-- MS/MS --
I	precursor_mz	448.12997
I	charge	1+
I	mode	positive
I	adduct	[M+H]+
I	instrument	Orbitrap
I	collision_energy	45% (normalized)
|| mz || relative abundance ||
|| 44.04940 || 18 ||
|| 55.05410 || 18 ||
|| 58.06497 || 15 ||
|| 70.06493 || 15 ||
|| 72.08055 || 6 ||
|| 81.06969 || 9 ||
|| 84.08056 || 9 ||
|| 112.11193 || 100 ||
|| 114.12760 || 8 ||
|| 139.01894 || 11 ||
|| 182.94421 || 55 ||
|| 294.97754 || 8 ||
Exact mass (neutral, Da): 447.1209. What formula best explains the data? C23H27BrFNO2. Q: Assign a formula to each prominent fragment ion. 182.94421 C7H4BrO+; 112.11193 C7H14N+; 55.05410 C4H7+. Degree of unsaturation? 10. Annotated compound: Ro 48-8071. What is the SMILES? C=CCN(C)CCCCCCOc1ccc(C(=O)c2ccc(Br)cc2)c(F)c1.
